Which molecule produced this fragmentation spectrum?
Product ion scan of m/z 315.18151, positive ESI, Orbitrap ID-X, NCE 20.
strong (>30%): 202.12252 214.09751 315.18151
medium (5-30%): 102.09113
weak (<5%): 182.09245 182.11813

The [M+H]+ assignment implies a neutral mass of 315.18151 - 1.0073 = 314.1742 Da.
5 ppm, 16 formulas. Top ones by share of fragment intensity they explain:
C17H22N4O2 -0.1 ppm, 100%
C8H24FN8O2P -0.5 ppm, 97%
C12H23ClN8 +2.6 ppm, 92%
C12H22F4N4O +4.0 ppm, 68%
C10H19FN10O +4.8 ppm, 96%
Going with C17H22N4O2 here - most fragments fit it, -0.1 ppm off, RDBE 9.
How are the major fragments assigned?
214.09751 C12H12N3O+, loss of C5H11NO
102.09113 C5H12NO+, loss of C12H11N3O
Bond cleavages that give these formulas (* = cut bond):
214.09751 *C(=O)Nc1c(C)nn(-c2ccccc2)c1C
102.09113 *NCC1CCCO1
In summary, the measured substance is Cc1nn(-c2ccccc2)c(C)c1NC(=O)NCC1CCCO1, of composition C17H22N4O2.
